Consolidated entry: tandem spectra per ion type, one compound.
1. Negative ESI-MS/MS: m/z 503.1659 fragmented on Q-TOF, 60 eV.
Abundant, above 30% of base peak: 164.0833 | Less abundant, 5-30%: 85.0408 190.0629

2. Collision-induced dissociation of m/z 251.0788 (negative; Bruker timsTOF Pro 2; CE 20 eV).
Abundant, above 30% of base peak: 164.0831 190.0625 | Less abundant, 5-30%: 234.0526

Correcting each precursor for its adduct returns 252.0866 from 503.1659 as [2M-H]-, 252.0861 from 251.0788 as [M-H]-.
Question: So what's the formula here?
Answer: C10H12N4O4
Question: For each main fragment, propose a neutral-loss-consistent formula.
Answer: from the [M-H]- precursor, 234.0526 C10H8N3O4-, 190.0625 C9H8N3O2-, 164.0831 C8H10N3O-
Question: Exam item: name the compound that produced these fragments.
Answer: 6-{[2-(carbamoylamino)ethyl]carbamoyl}pyridine-2-carboxylic acid
Question: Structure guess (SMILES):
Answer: NC(=O)NCCNC(=O)c1cccc(C(=O)O)n1
